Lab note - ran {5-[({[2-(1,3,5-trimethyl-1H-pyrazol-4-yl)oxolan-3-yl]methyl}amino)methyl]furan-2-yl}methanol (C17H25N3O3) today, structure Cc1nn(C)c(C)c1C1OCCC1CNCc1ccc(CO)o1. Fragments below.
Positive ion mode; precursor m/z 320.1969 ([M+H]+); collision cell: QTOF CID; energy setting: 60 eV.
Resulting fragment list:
- Big peaks (over 30%): 67.0549 / 81.0338 / 83.0495 / 94.0411 / 95.0500 / 111.0448 / 111.0927 / 122.0601 / 123.0922 / 135.0919 / 137.1070 / 149.1077 / 151.1238
- Mid-size peaks (5 to 30%): 65.0387 / 82.0656 / 93.0584 / 94.0642 / 110.0838 / 150.1145 / 181.1321
CCS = 167.2
